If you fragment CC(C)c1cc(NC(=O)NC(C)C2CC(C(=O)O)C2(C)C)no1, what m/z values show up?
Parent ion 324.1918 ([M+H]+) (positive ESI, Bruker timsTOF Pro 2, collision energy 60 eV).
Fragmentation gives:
# dominant (over 30%)
67.054	69.992	72.081	81.070	82.065	83.049	101.059	109.101	127.087	153.066
# intermediate (5 to 30%)
79.054	99.092
